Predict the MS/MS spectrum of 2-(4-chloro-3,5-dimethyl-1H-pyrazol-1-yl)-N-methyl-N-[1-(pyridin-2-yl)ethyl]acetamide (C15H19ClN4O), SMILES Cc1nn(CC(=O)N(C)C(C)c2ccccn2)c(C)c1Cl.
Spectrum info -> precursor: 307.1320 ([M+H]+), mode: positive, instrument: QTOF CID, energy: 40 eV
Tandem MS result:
>30%: [106.065 [C7H8N+] 143.037 [C6H8ClN2+] 162.079]
5-30%: [78.035 [C5H4N+] 80.050 [C5H6N+] 116.026 119.061 [C7H7N2+] 133.076 [C8H9N2+] 134.084 [C8H10N2+] 135.091 [C8H11N2+] 171.032 [C7H8ClN2O+] 177.103 [C10H13N2O+]]
<5%: [77.039 [C6H5+] 81.058 [C5H7N+] 137.108 [C8H13N2+] 202.075 [C8H13ClN3O+]]
